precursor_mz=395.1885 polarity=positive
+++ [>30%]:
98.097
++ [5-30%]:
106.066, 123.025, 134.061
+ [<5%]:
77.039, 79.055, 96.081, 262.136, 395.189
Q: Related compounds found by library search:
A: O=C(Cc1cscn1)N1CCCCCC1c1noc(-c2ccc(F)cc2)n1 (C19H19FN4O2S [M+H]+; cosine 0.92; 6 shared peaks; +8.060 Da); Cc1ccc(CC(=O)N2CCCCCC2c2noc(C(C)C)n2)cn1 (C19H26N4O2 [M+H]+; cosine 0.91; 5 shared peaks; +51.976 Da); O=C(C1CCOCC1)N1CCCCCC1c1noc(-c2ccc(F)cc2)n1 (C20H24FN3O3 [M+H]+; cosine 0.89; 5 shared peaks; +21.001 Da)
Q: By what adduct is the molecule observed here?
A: [M+H]+
Q: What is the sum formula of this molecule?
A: C22H23FN4O2
Q: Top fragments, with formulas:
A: 106.066 C7H8N+; 98.097 C6H12N+
Q: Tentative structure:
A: c1(CC(=O)N2CCCCCC2c2noc(-c3ccc(F)cc3)n2)cnccc1C
Q: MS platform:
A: Bruker timsTOF Pro 2
Q: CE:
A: 40 eV
Q: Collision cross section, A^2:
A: 202.1
